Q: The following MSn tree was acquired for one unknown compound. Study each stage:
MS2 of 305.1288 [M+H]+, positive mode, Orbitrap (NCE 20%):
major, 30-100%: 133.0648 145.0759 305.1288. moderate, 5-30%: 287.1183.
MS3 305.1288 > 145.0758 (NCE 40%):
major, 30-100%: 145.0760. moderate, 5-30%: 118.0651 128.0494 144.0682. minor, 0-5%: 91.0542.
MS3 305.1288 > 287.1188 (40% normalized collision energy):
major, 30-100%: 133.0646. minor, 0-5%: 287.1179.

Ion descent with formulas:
C19H17N2O2+ -(C10H8O2)-> C9H9N2+
C19H17N2O2+ -(H2O)-> C19H15N2O+
Q: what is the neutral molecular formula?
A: C19H16N2O2
Q: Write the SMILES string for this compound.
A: c1ccc(NC(=O)Cc2ccc3c(c2)CCO3)c2ncccc12
